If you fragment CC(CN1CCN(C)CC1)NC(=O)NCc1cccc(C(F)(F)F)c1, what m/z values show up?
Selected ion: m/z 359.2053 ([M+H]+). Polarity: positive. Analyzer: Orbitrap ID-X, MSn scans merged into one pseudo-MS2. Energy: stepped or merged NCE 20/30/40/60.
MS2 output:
42.0338 [8.3] C2H4N+; 58.0651 [11.4] C3H8N+; 70.0650 [13.8] C4H8N+; 83.0291 [12.2]; 84.0806 [6.1] C5H10N+; 89.0385 [7.0] C7H5+; 98.0963 [7.5] C6H12N+; 99.0229 [6.5]; 109.0447 [54.5] C7H6F+; 127.0864 [15.0] C6H11N2O+; 141.1385 [50.5] C8H17N2+; 158.1650 [11.7] C8H20N3+; 159.0415 [100.0] C8H6F3+; 184.1444 [31.8] C9H18N3O+; 259.1052 [29.1] C12H14F3N2O+; 359.2042 [9.2] C17H26F3N4O+
